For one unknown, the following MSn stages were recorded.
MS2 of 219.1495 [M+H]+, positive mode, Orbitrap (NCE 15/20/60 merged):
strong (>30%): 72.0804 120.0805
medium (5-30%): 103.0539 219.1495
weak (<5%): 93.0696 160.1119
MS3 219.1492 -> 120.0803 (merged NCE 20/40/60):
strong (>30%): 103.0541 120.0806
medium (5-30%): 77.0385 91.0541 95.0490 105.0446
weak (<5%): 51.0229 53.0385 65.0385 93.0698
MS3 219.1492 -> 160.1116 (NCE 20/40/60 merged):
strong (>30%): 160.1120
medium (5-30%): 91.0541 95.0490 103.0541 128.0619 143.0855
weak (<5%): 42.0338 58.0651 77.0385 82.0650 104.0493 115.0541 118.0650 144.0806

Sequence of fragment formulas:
C13H19N2O+ -(C5H9NO)-> C8H10N+
C13H19N2O+ -(C2H5NO)-> C11H14N+
1. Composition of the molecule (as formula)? C13H18N2O
2. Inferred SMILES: CN1C(=O)C(Cc2ccccc2)NC1(C)C
3. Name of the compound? (5R)-(+)-2,2,3-Trimethyl-5-benzyl-4-imidazolidinone
